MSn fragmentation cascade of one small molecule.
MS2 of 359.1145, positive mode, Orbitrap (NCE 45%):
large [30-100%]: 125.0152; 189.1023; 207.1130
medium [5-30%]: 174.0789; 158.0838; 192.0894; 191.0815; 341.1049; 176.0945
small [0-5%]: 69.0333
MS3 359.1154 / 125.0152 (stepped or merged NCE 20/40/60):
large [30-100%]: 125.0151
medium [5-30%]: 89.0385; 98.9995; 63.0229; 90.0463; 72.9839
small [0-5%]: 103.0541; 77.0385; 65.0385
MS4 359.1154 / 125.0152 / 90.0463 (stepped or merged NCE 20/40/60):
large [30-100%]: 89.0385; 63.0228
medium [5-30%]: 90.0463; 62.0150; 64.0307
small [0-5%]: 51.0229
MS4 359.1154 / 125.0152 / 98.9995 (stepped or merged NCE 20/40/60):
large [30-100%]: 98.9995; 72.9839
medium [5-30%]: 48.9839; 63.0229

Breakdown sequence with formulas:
C19H20ClN2O3+, minus C12H14N2O3 gives C7H6Cl+, minus Cl gives C7H6+
C19H20ClN2O3+, minus C12H14N2O3 gives C7H6Cl+, minus C2H2 gives C5H4Cl+
1. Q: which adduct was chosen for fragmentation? [M+H]+
2. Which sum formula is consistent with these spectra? C19H19ClN2O3
3. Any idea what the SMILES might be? COc1ccc(NC(=O)Cc2ccc(Cl)cc2)cc1N1CCCC1=O
4. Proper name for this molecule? 2-(4-chlorophenyl)-N-[4-methoxy-3-(2-oxopyrrolidin-1-yl)phenyl]acetamide
